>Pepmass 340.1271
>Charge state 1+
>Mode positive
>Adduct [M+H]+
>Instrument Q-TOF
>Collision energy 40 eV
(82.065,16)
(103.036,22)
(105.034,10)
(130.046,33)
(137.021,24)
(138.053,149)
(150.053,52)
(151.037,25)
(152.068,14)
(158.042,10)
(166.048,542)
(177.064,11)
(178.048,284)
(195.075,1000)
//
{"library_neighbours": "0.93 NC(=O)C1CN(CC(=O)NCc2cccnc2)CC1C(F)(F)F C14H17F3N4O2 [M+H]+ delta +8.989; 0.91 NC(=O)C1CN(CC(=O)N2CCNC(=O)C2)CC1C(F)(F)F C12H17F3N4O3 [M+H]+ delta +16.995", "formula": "C16H16F3N3O2", "fragments": "195.075 C7H10F3N2O+; 178.048 C7H7F3NO+; 166.048 C6H7F3NO+; 150.053 C6H7F3N+; 138.053 C5H7F3N+", "groups": "amide, tertiary amine, benzene ring, pyrrolidine, trifluoromethyl", "smiles": "NC(=O)C1CN(Cc2cc(-c3ccccc3)on2)CC1C(F)(F)F"}
